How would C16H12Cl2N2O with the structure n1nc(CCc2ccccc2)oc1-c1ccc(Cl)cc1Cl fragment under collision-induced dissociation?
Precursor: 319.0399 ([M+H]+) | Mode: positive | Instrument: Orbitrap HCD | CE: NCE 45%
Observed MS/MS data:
105.0698:999[C8H9+] 172.9556:781 130.0651:581 186.9824:516[C7H5Cl2N2+] 91.0542:352[C7H7+] 103.0541:233[C8H7+] 159.9715:206 319.0396:169[C16H13Cl2N2O+] 84.9596:163 227.9852:86[C9H6Cl2N2O+] 131.0729:83 180.9843:80 79.0541:75[C6H7+] 131.0604:59 132.0809:41 248.0021:36 171.9717:31 152.0136:25 132.0680:22
